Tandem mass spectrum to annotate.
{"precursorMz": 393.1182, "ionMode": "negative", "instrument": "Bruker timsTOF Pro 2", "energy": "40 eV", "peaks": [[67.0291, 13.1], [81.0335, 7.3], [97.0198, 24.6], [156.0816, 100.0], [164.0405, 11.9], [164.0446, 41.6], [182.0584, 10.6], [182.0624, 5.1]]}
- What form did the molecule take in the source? [M+HCOO]-
- Which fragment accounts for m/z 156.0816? C11H10N-
- Product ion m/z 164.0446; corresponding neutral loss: C13H11NO3
- Formula: C17H15F3N4O
- Candidate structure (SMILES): N(C(=O)NCc1ccc2ccccc2c1)c1cnn(CC(F)(F)F)c1
